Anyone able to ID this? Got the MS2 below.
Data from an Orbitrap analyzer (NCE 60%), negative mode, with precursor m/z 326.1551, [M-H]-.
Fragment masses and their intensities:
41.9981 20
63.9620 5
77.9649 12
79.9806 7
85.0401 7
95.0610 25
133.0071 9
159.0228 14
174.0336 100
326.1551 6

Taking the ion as [M-H]-, the neutral mass is 326.1551 + 1.0073 = 327.1624 Da.
Considering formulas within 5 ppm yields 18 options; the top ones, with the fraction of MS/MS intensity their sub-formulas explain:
C12H26FN3O4S -1.3 ppm, 100%
C15H25N3O3S +2.2 ppm, 100%
C14H27ClFNO4 +3.4 ppm, 67%
C13H27FNO5P +3.9 ppm, 72%
C10H26ClN7OS +4.8 ppm, 84%
Tie-break: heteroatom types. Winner C15H25N3O3S (+2.2 ppm, RDBE 5); runner-up C12H26FN3O4S needs more element kinds.
Explaining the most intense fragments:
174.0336 C5H8N3O2S-, loss of C10H16O
159.0228 C5H7N2O2S-, loss of C10H17NO
95.0610 C5H7N2-, loss of C10H17NO3S
79.9806 H2NO2S-, loss of C15H22N2O
77.9649 NO2S-, loss of C15H24N2O
63.9620 O2S-, loss of C15H24N3O
41.9981 CNO-, loss of C14H24N2O2S; cyanate
Annotated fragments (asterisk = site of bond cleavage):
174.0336 *NS(=O)(=O)c1cn(C)nc1C
159.0228 *S(=O)(=O)c1cn(C)nc1C
95.0610 *c1cn(C)nc1C
79.9806 *NS(*)(=O)=O
It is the C15H25N3O3S compound drawn as Cc1nn(C)cc1S(=O)(=O)NC(=O)CC1CCC(C)(C)CC1.
